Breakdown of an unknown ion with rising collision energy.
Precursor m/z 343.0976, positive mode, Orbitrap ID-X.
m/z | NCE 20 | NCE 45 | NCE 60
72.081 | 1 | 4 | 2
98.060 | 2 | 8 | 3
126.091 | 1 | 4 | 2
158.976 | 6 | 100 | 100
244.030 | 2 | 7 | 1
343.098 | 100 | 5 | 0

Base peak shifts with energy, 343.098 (C16H21Cl2N2O2+) first, then 158.976 (C7H5Cl2+) at the top of the ramp.
ADDUCT	[M+H]+
FRAGMENTS	158.976 C7H5Cl2+
FORMULA	C16H20Cl2N2O2
SMILES	O=C(C1CN(Cc2ccc(Cl)cc2Cl)CCO1)N1CCCC1
